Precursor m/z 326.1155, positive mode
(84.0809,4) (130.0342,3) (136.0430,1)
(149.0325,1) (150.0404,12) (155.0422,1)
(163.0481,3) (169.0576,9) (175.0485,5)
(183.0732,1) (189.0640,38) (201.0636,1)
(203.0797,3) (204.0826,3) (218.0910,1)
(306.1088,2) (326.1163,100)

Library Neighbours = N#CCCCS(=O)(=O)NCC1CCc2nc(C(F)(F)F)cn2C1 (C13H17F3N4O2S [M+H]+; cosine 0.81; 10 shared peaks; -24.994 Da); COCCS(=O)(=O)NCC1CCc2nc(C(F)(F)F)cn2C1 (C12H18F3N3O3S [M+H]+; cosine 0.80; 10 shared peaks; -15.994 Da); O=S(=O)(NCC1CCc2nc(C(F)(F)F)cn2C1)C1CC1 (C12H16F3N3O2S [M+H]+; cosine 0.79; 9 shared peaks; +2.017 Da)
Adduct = [M+H]+
Formula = C12H18F3N3O2S
Precursor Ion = C12H19F3N3O2S+
Fragments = 189.0640 C8H8F3N2+, 175.0485 C7H6F3N2+, 169.0576 C8H7F2N2+, 84.0809 C5H10N+
Groups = sulfonamide; imidazole; trifluoromethyl
Name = N-methyl-N-{[2-(trifluoromethyl)-5H,6H,7H,8H-imidazo[1,2-a]pyridin-6-yl]methyl}ethane-1-sulfonamide
Smiles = CCS(=O)(=O)N(C)CC1CCc2nc(C(F)(F)F)cn2C1
Instrument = Bruker timsTOF Pro 2
Collision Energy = stepped 20/40/60 eV
Ccs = 163.2
